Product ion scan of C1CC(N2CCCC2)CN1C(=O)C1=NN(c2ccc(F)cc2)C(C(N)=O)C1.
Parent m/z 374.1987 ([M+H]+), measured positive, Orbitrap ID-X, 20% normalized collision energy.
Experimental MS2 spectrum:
ABUNDANT [> 30 %]:
167.1177 234.0672 374.1974
LESS ABUNDANT [5–30 %]:
139.0864 303.1250 346.1666
LOW ABUNDANCE [≤ 5 %]:
96.0442 141.1384
